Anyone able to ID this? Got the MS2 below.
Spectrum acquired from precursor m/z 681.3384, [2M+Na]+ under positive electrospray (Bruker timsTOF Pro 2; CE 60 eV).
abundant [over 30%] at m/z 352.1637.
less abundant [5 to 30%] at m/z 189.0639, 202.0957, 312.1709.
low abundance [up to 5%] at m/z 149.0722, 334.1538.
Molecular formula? C18H23N3O3. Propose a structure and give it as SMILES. COc1ccc(C(CO)N(C)C(=O)c2cc3n(n2)CCCC3)cc1.
